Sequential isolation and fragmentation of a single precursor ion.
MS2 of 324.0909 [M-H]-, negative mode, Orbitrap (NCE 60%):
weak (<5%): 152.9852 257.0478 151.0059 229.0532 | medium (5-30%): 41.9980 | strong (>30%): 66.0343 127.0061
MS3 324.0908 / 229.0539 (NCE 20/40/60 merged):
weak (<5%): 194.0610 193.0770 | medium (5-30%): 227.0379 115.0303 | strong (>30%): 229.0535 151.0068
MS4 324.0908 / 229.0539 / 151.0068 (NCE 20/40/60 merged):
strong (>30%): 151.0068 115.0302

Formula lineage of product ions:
C18H15ClN3O-, minus C5H5NO gives C13H10ClN2-, minus C6H6 gives C7H4ClN2-
1. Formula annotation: C18H16ClN3O
2. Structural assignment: c1ccn(C(CC(=O)Nc2ccc(Cl)cn2)c2ccccc2)c1
